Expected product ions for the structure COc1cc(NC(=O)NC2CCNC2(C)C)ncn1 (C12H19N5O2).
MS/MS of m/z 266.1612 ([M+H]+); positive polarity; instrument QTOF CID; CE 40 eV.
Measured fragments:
strong (>30%): 111.019 141.103 [C7H13N2O+] 152.046 [C6H6N3O2+]
medium (5-30%): 85.040 [C3H5N2O+] 86.097 [C5H12N+] 98.097 [C6H12N+] 126.067 [C5H8N3O+]
weak (<5%): 115.123 [C6H15N2+] 124.076 [C7H10NO+]
